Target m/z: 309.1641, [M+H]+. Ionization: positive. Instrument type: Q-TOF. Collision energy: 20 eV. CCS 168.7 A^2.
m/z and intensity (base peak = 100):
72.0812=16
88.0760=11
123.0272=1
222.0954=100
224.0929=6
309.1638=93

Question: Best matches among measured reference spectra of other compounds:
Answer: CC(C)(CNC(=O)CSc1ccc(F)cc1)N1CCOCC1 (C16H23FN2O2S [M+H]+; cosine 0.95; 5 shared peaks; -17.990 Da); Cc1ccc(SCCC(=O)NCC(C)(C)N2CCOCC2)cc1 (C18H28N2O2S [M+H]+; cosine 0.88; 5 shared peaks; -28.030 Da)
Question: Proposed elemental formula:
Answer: C16H24N2O2S
Question: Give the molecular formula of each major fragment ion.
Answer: 222.0954 C12H16NOS+; 88.0760 C4H10NO+; 72.0812 C4H10N+
Question: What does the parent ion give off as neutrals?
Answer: C4H9NO (morpholine) to 222.0954
Question: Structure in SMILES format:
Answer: CC(C)(CNC(=O)CSc1ccccc1)N1CCOCC1
